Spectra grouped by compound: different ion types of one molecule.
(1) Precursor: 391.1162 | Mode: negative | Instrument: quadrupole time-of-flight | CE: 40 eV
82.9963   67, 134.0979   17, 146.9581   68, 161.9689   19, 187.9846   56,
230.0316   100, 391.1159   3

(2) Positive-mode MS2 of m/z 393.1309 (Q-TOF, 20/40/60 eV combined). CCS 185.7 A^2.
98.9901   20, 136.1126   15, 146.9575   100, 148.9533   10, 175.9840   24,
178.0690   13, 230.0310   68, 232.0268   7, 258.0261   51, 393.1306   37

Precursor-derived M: 392.1235 from 391.1162 as [M-H]-; 392.1236 from 393.1309 as [M+H]+.
Question: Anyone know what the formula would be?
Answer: C19H24N2O3S2
Question: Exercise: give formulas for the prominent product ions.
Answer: from the [M-H]- precursor, 230.0316 C9H12NO2S2-; 187.9846 C6H6NO2S2-; 161.9689 C4H4NO2S2-; 146.9581 C4H3O2S2-; 82.9963 C4H3S-
Question: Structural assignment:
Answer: C1CCC(C(=O)Nc2ccccc2C(C)C)CN1S(=O)(=O)c1cccs1
Question: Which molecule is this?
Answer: N-[2-(propan-2-yl)phenyl]-1-(thiophene-2-sulfonyl)piperidine-3-carboxamide
